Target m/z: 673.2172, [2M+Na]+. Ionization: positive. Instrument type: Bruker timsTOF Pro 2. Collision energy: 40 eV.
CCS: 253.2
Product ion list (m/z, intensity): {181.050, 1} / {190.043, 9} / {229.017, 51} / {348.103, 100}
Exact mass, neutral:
325.1136
MolecularFormula:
C19H19NO2S
Exercise: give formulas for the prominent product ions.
348.103 C19H19NNaO2S+; 229.017 C10H8NNaO2S+; 190.043 C9H11NaOS+
Which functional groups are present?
benzene ring
Predicted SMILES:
Cc1cc(C)cc(CS(=O)Cc2coc(-c3ccccc3)n2)c1
Proposed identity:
4-{[(3,5-dimethylphenyl)methanesulfinyl]methyl}-2-phenyl-1,3-oxazole
